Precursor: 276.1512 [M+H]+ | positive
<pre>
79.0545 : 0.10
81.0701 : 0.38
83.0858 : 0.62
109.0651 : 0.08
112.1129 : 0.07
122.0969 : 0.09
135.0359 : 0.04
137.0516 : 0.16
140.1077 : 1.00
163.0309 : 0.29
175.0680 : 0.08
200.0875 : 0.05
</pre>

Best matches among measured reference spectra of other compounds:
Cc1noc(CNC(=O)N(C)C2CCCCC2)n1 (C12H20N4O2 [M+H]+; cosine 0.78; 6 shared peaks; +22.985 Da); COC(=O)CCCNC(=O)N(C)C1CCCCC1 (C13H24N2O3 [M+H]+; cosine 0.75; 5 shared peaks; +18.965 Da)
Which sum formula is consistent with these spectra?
C15H18FN3O
Annotate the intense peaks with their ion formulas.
175.0680 C10H8FN2+, 140.1077 C8H14NO+, 137.0516 C7H6FN2+, 122.0969 C8H12N+, 109.0651 C7H9O+, 83.0858 C6H11+, 81.0701 C6H9+, 79.0545 C6H7+
Which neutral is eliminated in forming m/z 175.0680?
C5H11NO
Top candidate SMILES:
CNC(=O)C1CCC(Nc2cccc(F)c2C#N)CC1
Which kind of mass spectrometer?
Bruker timsTOF Pro 2
CE:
40 eV
CCS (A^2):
162.1
